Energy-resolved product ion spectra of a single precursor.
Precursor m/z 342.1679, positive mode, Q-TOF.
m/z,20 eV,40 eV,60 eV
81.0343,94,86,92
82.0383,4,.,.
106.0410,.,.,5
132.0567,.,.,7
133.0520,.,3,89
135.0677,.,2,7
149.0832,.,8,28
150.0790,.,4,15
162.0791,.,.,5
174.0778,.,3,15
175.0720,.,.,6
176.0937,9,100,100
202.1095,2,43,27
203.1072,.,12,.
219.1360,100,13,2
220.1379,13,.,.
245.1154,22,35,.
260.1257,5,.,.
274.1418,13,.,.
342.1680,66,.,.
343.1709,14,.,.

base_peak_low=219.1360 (C10H15N6+); base_peak_high=176.0937 (C8H10N5+)
Q: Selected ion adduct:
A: [M+H]+
Q: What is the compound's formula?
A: C16H19N7O2
Q: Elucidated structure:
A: o1cccc1CNC(=O)N1CCN(c2ncnc3c2cnn3C)CC1
